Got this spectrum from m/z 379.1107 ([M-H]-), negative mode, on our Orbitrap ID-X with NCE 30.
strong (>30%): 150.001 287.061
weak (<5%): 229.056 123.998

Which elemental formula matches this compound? C21H20N2O3S. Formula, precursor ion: C21H19N2O3S-. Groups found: amide; methoxy; thioether; benzene ring; pyridine. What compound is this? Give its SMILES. c1cc(OC)ccc1OCC(=O)Nc1ccc(SCc2cccnc2)cc1.
